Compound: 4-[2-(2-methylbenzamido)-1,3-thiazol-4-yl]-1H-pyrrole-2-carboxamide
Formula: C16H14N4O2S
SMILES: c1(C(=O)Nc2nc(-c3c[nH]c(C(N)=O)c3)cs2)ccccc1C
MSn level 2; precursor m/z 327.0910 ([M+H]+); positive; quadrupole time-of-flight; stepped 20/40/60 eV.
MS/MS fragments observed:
65.0385 (3), 91.0544 (78, C7H7+), 119.0495 (100, C8H7O+), 310.0648 (42, C16H12N3O2S+), 312.0626 (4), 327.0909 (18, C16H15N4O2S+)
CCS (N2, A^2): 182.1
